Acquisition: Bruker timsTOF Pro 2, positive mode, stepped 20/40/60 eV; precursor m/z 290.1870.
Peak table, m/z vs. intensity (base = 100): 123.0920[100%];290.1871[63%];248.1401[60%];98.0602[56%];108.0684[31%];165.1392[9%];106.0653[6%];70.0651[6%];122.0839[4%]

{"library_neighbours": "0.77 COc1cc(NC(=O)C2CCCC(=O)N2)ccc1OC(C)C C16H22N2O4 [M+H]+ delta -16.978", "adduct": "[M+H]+", "formula": "C16H23N3O2", "precursor_ion": "C16H24N3O2+", "fragments": "248.1401 C13H18N3O2+, 165.1392 C10H17N2+, 123.0920 C7H11N2+, 122.0839 C7H10N2+, 106.0653 C7H8N+, 98.0602 C5H8NO+, 70.0651 C4H8N+", "smiles": "CC(C)N(C)c1cccc(NC(=O)C2CCCC(=O)N2)c1"}
